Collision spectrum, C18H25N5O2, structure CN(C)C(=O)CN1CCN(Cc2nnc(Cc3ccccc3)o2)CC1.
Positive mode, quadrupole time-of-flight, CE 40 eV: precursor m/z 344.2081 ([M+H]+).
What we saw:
picco 184.145 int. 42
picco 169.121 int. 2
picco 141.103 int. 4
picco 139.087 int. 10
picco 127.087 int. 8
picco 112.076 int. 2
picco 111.092 int. 100
picco 98.085 int. 52
picco 97.077 int. 12
picco 96.045 int. 3
picco 83.061 int. 5
picco 82.066 int. 3
